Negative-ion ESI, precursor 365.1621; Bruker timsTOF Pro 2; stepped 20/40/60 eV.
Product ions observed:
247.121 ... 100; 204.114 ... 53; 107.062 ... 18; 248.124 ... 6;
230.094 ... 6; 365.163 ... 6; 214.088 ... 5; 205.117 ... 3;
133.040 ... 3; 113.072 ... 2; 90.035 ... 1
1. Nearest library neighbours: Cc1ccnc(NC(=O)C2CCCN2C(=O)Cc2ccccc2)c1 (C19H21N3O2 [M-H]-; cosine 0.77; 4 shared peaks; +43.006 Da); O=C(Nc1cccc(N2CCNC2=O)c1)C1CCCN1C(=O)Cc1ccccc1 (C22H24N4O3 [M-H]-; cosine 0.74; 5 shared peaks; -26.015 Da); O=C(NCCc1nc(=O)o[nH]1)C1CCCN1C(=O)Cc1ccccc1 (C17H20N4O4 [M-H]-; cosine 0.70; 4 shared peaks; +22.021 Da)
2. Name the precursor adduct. [M-H]-
3. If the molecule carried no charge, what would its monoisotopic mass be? 366.1692
4. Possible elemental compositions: C19H30Cl2F2 (+0.3 ppm), C20H22N4O3 (+0.5 ppm), C13H28ClN6O2P (-1.7 ppm), C15H23ClN8O (+2.8 ppm), C8H19F5N10O (+8.3 ppm); 64 CHNOPSFCl formulas within 10 ppm
5. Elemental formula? C20H22N4O3
6. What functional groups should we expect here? amide; urea; benzene ring; pyrrolidine
7. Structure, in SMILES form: c1cccc(CC(=O)N2CCCC2C(=O)Nc2cccc(NC(N)=O)c2)c1
